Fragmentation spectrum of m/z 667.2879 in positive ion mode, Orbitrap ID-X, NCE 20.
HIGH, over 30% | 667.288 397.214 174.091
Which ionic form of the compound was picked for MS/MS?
[M+H]+
What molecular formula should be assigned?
C35H42N2O11
Which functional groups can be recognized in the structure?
ester, methoxy, tertiary amine, benzene ring, indole, piperidine
Structure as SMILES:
O(C)c1cc(C(=O)OC2CC3CN4CCc5c([nH]c6cc(OC)ccc56)C4CC3C(C(=O)OC)C2OC)cc(OC)c1OC(=O)OCC
Known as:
syrosingopine
